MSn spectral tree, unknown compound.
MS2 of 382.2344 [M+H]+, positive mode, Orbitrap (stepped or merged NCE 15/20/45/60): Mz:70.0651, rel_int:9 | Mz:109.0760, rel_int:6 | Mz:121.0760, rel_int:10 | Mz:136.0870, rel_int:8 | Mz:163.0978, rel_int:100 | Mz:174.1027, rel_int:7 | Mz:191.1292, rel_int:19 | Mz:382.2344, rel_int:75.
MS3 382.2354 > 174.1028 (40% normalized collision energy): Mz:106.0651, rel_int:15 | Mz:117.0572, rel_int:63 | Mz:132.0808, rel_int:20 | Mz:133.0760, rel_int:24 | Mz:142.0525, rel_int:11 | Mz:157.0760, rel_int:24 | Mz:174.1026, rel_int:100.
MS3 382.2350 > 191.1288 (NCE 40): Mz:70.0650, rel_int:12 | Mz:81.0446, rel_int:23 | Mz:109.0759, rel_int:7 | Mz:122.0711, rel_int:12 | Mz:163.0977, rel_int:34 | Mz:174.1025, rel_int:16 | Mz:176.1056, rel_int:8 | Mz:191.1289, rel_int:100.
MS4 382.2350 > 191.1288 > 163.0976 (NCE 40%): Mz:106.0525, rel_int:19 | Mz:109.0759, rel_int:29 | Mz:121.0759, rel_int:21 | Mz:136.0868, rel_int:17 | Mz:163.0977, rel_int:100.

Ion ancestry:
C20H28N7O+ -(C10H16N4O)-> C10H12N3+
C20H28N7O+ -(C10H13N3O)-> C10H15N4+ -(C2H4)-> C8H11N4+
1. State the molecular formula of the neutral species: C20H27N7O
2. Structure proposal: Cc1nc(C(=O)N2CCn3nc(C4CC4)cc3C2)nc(N2CCC(N)C2)c1C
